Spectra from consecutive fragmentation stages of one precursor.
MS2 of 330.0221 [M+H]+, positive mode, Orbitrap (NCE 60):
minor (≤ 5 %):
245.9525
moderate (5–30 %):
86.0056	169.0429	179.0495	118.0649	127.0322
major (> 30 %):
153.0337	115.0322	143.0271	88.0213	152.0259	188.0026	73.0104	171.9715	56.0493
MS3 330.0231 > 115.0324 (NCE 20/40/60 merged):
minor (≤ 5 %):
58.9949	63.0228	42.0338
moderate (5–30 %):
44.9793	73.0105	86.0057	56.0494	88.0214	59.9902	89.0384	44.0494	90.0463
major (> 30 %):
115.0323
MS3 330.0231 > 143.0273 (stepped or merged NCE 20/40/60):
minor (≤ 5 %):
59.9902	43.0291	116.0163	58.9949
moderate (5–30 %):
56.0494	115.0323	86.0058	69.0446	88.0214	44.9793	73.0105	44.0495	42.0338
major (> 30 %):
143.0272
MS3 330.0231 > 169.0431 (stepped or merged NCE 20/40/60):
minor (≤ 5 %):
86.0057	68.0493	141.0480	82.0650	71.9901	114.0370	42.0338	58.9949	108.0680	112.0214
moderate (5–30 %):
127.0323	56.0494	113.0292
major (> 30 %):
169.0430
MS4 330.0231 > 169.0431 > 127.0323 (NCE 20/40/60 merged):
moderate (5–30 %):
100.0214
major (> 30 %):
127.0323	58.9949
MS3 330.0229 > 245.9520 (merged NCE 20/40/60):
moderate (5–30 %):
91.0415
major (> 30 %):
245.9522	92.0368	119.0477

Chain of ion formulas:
C13H14Cl2N3OS+ -(C9H7Cl2NO)-> C4H7N2S+
C13H14Cl2N3OS+ -(C8H7Cl2N)-> C5H7N2OS+
C13H14Cl2N3OS+ -(C6H5Cl2N)-> C7H9N2OS+ -(C2H2O)-> C5H7N2S+
{"formula": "C13H13Cl2N3OS", "smiles": "O=C1CSC(N2CCN(c3ccc(Cl)c(Cl)c3)CC2)=N1", "name": "2-[4-(3,4-dichlorophenyl)-1-piperazinyl]-1,3-thiazol-4(5H)-one"}
